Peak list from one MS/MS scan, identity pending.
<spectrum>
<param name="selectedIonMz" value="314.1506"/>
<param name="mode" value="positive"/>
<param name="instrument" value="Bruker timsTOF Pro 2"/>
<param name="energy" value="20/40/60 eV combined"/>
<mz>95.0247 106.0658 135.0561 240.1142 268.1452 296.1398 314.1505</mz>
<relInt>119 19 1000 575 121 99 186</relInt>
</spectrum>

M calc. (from [M+H]+): 314.1506 - 1.0073 = 313.1433 Da
35 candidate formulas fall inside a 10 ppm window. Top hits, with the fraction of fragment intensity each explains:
C17H19N3O3 +2.2 ppm, 100%
C11H20N7O2P +5.5 ppm, 100%
C12H17F2N7O -9.4 ppm, 95%
Fragment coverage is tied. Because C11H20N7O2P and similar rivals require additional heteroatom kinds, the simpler C17H19N3O3 is chosen (+2.2 ppm; RDBE 10).
Working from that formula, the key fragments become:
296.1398 C17H18N3O2+, loss of water (H2O)
268.1452 C16H18N3O+, loss of formic acid (or H2O + CO) (CH2O2)
240.1142 C14H14N3O+, loss of C3H6O2 (methyl acetate or propionic acid)
135.0561 C7H7N2O+, loss of C10H13NO2
95.0247 C4H3N2O+, loss of C13H17NO2
Possible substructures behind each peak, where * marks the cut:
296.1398 *C(=O)C(C)Cc1ccc(NC(=O)c2cnn(C3CC3)c2)cc1
268.1452 *C(C)Cc1ccc(NC(=O)c2cnn(C3CC3)c2)cc1
240.1142 *Cc1ccc(NC(=O)c2cnn(C3CC3)c2)cc1
135.0561 *C(=O)c1cnn(C2CC2)c1
Conclusion: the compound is CC(Cc1ccc(NC(=O)c2cnn(C3CC3)c2)cc1)C(=O)O, formula C17H19N3O3.
